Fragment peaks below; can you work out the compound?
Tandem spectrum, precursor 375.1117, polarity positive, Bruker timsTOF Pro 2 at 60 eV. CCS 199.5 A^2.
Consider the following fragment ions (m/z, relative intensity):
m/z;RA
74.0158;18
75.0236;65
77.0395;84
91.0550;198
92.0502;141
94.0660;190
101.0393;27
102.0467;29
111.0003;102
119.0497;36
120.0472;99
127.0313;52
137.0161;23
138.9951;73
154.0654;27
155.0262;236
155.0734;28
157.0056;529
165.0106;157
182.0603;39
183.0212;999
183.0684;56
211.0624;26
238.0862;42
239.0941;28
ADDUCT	[M+H]+
PRECURSOR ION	C19H20ClN2O4+
FRAGMENTS	183.0212 C9H8ClO2+; 157.0056 C7H6ClO2+; 155.0262 C8H8ClO+
FORMULA	C19H19ClN2O4
SMILES	CCNC(=O)c1cccc(NC(=O)Cc2cc(Cl)c3c(c2)OCCO3)c1
